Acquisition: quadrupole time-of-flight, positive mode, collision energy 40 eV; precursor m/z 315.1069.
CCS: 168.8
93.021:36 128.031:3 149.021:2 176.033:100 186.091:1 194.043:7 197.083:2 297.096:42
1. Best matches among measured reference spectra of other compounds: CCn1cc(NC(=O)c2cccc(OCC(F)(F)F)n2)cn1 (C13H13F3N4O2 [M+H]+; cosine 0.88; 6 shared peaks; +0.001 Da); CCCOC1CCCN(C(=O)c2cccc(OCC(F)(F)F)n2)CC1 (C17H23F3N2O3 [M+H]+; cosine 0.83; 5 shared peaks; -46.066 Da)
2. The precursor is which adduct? [M+H]+
3. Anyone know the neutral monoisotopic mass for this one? 314.0991
4. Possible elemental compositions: C13H13F3N4O2 (+1.8 ppm), C18H16ClFN2 (+3.2 ppm), C11H18N6OS2 (+4.1 ppm), C8H20ClN6O3P (-8.5 ppm), C15H16F2O5 (+9.7 ppm); 54 CHNOPSFCl formulas within 10 ppm
5. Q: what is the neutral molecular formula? C13H13F3N4O2
6. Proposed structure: n1c(OCC(F)(F)F)cccc1C(=O)Nc1cc(CC)n[nH]1
